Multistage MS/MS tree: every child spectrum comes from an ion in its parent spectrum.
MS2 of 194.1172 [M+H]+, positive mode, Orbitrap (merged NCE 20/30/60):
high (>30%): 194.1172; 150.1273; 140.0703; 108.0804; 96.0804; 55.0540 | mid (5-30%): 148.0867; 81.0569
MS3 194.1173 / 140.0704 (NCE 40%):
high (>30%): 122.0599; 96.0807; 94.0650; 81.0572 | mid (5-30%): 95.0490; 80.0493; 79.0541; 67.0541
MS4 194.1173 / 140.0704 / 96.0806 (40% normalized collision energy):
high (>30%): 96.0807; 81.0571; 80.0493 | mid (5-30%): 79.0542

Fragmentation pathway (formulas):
C11H16NO2+, minus C4H6 gives C7H10NO2+, minus CO2 gives C6H10N+
formula: C11H15NO2
smiles: Cc1cc(C(=O)O)c(C)n1CC1CC1
